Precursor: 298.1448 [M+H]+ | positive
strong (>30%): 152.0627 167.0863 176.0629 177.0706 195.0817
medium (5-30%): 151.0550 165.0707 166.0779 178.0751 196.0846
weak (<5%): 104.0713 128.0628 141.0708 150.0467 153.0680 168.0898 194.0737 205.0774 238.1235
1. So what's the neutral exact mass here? 297.1365
2. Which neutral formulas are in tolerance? C11H19N7OS (+1.2 ppm), C18H19NO3 (+3.5 ppm), C10H23N3O5S (+5.7 ppm), C12H20N5O2P (+6.9 ppm), C13H19F4NO2 (+7.8 ppm); 24 CHNOPSFCl formulas within 10 ppm
3. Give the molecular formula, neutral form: C18H19NO3
4. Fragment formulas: 195.0817 C14H11O+; 177.0706 C14H9+; 167.0863 C13H11+
5. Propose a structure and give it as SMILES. COC(=O)C(C)NC(=O)C1CC1c1cccc2ccccc12
6. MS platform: Bruker timsTOF Pro 2
7. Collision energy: 20/40/60 eV combined
